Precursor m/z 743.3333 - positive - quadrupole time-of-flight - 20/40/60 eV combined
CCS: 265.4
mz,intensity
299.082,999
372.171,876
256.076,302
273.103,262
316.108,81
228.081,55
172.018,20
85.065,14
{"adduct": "[2M+H]+", "neutral_mass": "371.1627", "formula": "C15H25N5O4S", "rdbe": "6", "smiles": "CC(Sc1n[nH]c(=O)n1CC1CCCO1)C(=O)NC(=O)NC(C)(C)C"}
